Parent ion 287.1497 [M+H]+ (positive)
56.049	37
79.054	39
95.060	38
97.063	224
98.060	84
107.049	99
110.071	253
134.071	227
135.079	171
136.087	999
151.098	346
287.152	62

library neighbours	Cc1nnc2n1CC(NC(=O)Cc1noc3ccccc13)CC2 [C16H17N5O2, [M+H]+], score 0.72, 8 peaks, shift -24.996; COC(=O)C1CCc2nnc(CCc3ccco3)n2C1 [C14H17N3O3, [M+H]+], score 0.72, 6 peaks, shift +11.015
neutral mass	286.1430
candidate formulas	C10H19ClN8 (+1.1 ppm), C15H18N4O2 (-1.9 ppm), C10H18F4N4O (+2.6 ppm), C14H22O6 (+2.7 ppm), C7H20ClFN8O (-2.9 ppm); 11 CHNOPSFCl formulas within 5 ppm
formula	C15H18N4O2
fragments	151.098 C7H11N4+, 136.087 C7H10N3+, 110.071 C5H8N3+
smiles	Cc1nc2n(n1)CC(NC(=O)COc1ccccc1)CC2
instrument	Orbitrap ID-X
collision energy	NCE 45%
